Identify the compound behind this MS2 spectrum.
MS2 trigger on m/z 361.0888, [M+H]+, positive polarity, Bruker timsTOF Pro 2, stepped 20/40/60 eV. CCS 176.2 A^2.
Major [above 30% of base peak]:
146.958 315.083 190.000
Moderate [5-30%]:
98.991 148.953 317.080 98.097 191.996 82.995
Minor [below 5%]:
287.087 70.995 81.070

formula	C14H20N2O5S2
smiles	CN(CC(=O)NC1(C(=O)O)CCCCC1)S(=O)(=O)c1cccs1
